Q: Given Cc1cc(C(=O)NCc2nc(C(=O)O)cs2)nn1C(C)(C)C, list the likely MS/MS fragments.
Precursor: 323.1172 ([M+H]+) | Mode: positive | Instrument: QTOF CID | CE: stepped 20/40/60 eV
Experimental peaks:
98.0061 [30](C4H4NS+) 109.0398 [999](C5H5N2O+) 111.9855 [35](C4H2NOS+) 141.0118 [59](C5H5N2OS+) 141.9966 [134](C5H4NO2S+) 205.0547 [48](C9H9N4S+) 221.0499 [49](C9H9N4OS+) 231.0349 [68](C10H7N4OS+) 249.0446 [366](C10H9N4O2S+) 267.0551 [628](C10H11N4O3S+) 269.0503 [40] 323.1163 [29](C14H19N4O3S+)
Collision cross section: 180.8
